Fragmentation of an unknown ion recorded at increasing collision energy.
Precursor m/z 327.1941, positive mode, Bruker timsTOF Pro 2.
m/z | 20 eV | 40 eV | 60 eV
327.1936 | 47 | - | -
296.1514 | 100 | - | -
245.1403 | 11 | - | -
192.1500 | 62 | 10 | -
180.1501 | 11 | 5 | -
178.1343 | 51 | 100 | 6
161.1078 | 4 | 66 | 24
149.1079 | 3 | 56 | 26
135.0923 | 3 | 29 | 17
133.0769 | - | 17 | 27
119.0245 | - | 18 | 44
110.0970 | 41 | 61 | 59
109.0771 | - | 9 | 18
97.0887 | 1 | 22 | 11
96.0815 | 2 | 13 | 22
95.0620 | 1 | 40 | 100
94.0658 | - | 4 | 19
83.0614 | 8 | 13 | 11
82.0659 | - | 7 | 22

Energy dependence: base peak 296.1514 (C16H18N5O+) at low CE -> 95.0620 (C5H7N2+) at high CE.
Adduct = [M+H]+
Fragments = 296.1514 C16H18N5O+, 245.1403 C13H17N4O+, 192.1500 C11H18N3+, 180.1501 C10H18N3+, 178.1343 C10H16N3+, 161.1078 C10H13N2+, 149.1079 C9H13N2+, 135.0923 C8H11N2+
Formula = C17H22N6O
Smiles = C1CCC(CNC(=O)c2cc(C#N)c[nH]2)C(c2ccnn2C)N1C
Name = 4-cyano-N-{[(2R,3S)-1-methyl-2-(1-methyl-1H-pyrazol-5-yl)piperidin-3-yl]methyl}-1H-pyrrole-2-carboxamide
